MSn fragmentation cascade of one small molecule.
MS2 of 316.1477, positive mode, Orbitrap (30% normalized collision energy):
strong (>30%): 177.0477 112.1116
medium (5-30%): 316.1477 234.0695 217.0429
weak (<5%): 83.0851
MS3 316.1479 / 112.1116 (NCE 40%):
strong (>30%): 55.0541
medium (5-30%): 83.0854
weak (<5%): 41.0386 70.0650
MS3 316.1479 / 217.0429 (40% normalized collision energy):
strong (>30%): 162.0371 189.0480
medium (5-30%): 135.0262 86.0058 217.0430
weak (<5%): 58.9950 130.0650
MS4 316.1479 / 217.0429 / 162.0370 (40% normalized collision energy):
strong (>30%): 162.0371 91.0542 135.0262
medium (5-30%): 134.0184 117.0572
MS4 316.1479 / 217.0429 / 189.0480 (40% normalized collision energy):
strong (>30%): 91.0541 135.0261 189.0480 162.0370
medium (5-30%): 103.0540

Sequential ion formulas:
C17H22N3OS+, minus C10H8N2OS gives C7H14N+
C17H22N3OS+, minus C6H13N gives C11H9N2OS+, minus C2HNO gives C9H8NS+
C17H22N3OS+, minus C6H13N gives C11H9N2OS+, minus CO gives C10H9N2S+
{"adduct": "[M+H]+", "formula": "C17H21N3OS", "smiles": "O=C(CNC1CCCCC1)Nc1nc(-c2ccccc2)cs1"}
